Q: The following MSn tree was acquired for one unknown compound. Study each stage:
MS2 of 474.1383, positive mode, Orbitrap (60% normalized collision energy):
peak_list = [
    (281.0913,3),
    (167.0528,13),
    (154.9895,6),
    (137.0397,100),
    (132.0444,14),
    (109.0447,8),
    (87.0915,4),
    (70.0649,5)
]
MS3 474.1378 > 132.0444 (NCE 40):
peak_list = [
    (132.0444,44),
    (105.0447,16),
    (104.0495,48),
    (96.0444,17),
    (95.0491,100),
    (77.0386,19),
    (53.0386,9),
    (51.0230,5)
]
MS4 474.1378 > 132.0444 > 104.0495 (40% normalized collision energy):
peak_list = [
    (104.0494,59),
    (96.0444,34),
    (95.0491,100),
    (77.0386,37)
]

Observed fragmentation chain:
C27H22ClFN3O2+ -(C19H16ClFN2O)-> C8H6NO+ -(CO)-> C7H6N+
1. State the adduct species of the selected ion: [M+H]+
2. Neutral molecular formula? C27H21ClFN3O2
3. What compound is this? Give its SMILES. c1(C(=O)N2Cc3cccn3Cc3ccccc32)ccc(NC(=O)c2cc(F)ccc2C)cc1Cl
4. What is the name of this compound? Lixivaptan
